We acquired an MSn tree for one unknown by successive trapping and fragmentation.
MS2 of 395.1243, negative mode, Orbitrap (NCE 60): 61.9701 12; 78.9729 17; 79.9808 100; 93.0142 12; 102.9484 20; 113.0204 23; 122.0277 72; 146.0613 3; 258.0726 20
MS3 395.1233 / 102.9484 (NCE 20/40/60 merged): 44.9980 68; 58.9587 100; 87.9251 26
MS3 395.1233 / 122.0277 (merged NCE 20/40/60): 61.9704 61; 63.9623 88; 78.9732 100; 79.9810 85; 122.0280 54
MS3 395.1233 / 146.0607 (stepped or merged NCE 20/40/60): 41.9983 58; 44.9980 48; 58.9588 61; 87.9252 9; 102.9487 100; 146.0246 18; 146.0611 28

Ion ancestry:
C19H21F2N2O3S-, minus C16H13F2NO gives C3H8NO2S-
C19H21F2N2O3S-, minus C10H13F2NO2S gives C9H8NO-
adduct	[M-H]-
formula	C19H22F2N2O3S
class	Benzene and substituted derivatives / Anilides
smiles	C(C)(CNS(=O)(=O)C(C)C)c1ccc(NC(=O)c2cc(F)cc(F)c2)cc1
